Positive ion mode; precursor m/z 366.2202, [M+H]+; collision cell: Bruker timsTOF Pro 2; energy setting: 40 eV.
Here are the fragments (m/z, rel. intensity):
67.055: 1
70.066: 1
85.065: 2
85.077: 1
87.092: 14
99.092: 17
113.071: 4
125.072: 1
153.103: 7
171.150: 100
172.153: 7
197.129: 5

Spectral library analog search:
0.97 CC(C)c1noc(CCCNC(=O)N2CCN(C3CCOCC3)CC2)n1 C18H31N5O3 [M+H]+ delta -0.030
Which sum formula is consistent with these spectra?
C19H28FN3O3
Formula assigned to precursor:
C19H29FN3O3+
Rings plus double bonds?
7
Identify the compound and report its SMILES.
COC(CNC(=O)N1CCN(C2CCOCC2)CC1)c1ccc(F)cc1
